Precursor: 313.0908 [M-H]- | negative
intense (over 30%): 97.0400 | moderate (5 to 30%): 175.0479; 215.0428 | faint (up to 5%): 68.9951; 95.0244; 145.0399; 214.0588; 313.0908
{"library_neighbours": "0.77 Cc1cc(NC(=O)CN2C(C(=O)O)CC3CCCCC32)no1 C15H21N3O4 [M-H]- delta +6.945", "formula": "C13H13F3N4O2", "precursor_ion": "C13H12F3N4O2-", "groups": "amide, pyrazole, trifluoromethyl", "smiles": "Cc1cc(NC(=O)Cn2nc(C(F)(F)F)cc2C2CC2)no1", "instrument": "Orbitrap ID-X", "collision_energy": "30% (normalized)"}
